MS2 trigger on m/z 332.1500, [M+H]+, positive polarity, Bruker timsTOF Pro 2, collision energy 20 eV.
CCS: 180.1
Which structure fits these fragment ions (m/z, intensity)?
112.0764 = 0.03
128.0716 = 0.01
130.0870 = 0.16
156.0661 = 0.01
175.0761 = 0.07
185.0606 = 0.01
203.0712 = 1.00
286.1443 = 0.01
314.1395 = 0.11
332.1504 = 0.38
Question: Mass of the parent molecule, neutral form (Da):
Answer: 331.1420
Question: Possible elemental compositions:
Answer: C18H21NO5 (+2.3 ppm), C11H18FN7O4 (+6.9 ppm), C11H21F4N5S (-8.0 ppm), C22H21NS (+9.8 ppm); 43 CHNOPSFCl formulas within 10 ppm
Question: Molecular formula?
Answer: C18H21NO5
Question: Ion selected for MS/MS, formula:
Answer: C18H22NO5+
Question: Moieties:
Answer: carboxylic acid; amide; benzene ring; piperidine
Question: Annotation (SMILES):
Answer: O=C(O)C1CCCN(C(=O)C2CC2c2ccc3c(c2)OCCO3)C1
